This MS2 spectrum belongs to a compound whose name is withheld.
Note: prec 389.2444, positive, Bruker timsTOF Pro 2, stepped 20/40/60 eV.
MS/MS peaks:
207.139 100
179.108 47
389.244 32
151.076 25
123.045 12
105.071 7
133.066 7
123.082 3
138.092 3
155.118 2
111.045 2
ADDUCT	[M+H]+
FORMULA	C22H32N2O4
SMILES	CCOc1ccc(C(C)(C)C(=O)NC2CCC(=O)NC23CCC3)cc1OCC
